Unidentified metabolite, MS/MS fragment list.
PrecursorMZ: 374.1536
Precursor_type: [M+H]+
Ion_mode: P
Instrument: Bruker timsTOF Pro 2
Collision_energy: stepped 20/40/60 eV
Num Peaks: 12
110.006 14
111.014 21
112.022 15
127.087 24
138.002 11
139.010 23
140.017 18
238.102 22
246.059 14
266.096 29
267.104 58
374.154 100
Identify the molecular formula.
C19H23N3O3S
Proposed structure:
CCC1C(=O)NCCN1C(=O)Cc1csc(COc2ccc(C)cc2)n1
Proper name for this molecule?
3-ethyl-4-(2-{2-[(4-methylphenoxy)methyl]-1,3-thiazol-4-yl}acetyl)piperazin-2-one
